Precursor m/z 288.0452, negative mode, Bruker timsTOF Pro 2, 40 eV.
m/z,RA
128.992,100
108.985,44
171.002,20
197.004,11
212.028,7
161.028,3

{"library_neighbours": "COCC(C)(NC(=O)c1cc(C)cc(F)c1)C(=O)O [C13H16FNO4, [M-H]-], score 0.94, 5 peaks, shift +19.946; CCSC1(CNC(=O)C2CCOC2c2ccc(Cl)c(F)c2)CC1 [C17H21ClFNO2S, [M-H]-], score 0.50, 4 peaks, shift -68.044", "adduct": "[M-H]-", "neutral_mass": "289.0517", "formula": "C12H13ClFNO4", "smiles": "COCC(C)(NC(=O)c1ccc(Cl)c(F)c1)C(=O)O"}
